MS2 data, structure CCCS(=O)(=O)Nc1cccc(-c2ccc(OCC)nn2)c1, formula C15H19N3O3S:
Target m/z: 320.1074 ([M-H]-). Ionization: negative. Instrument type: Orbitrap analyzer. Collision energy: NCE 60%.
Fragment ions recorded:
|m/z|abundance|
|---:|---:|
|185.058|1.000|
|186.066|0.538|
|184.050|0.384|
|213.089|0.247|
|222.057|0.157|
|214.097|0.156|
|212.081|0.154|
|63.962|0.114|
|158.048|0.099|
|156.044|0.098|
|183.042|0.094|
